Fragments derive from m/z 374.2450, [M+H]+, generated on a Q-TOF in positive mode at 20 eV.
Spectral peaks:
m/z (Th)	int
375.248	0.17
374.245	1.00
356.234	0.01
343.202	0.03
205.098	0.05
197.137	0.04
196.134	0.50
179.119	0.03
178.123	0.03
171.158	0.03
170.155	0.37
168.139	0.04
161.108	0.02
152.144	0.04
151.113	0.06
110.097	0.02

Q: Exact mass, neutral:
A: 373.2365
Q: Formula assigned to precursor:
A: C21H32N3O3+
Q: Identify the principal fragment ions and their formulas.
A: 343.202 C20H27N2O3+, 205.098 C11H13N2O2+, 196.134 C11H18NO2+, 179.119 C10H15N2O+, 170.155 C10H20NO+, 168.139 C10H18NO+, 152.144 C10H18N+, 151.113 C10H15O+
Q: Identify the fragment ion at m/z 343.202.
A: C20H27N2O3+
Q: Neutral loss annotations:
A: CH5N (methylamine) to 343.202
Q: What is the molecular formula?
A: C21H31N3O3
Q: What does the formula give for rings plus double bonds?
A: 8
Q: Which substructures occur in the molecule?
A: amide, urea, benzene ring, piperidine
Q: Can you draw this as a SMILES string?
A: c1cc(CCNC(=O)N2CCCC(C3CCCCO3)C2)cc(C(=O)NC)c1
